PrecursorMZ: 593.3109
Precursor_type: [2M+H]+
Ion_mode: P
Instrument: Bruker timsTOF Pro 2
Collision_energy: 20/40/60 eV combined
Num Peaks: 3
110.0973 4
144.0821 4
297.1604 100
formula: C18H20N2O2
precursor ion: C36H41N4O4+
smiles: O=C(Cc1cnc2ccccc2c1)N1CCC(O)(C2CC2)C1
